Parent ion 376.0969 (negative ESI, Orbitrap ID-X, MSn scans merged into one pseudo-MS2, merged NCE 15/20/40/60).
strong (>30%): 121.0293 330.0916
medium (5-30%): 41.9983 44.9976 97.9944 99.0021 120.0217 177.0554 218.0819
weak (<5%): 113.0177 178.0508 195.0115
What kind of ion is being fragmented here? [M+HCOO]-. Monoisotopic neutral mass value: 331.0991. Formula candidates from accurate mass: C16H17N3O3S (-1.1 ppm), C10H16F3N3O6 (-1.3 ppm), C17H10FN7 (+1.6 ppm), C9H11F6N7 (+2.1 ppm), C9H14FN9O2S (+3.6 ppm); 34 CHNOPSFCl formulas within 5 ppm. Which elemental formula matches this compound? C16H17N3O3S. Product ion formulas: 330.0916 C16H16N3O3S-, 121.0293 C7H5O2-, 120.0217 C7H4O2-, 99.0021 C3H3N2S-, 41.9983 CNO-. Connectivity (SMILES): COC(=O)c1ccc(C(=O)NC2CCN(c3nccs3)C2)cc1.
